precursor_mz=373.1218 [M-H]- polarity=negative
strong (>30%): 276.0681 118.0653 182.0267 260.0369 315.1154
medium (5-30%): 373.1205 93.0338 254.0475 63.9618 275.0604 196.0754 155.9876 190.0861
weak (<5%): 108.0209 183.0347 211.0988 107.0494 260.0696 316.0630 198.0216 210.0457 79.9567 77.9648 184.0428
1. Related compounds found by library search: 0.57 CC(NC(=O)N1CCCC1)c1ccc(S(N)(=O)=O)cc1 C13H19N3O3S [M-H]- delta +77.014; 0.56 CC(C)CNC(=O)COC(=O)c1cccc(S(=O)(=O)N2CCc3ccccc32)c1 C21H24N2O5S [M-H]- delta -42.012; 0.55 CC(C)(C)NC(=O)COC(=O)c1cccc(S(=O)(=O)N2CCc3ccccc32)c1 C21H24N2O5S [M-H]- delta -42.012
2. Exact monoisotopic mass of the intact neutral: 374.1300
3. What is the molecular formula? C19H22N2O4S
4. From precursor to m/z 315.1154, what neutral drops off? C2H2O2
5. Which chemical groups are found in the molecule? amide; sulfonamide; benzene ring
6. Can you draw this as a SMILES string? CC(NS(=O)(=O)c1ccc(OCC(=O)NC2CC2)cc1)c1ccccc1
7. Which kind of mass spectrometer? Orbitrap ID-X
8. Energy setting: NCE 30
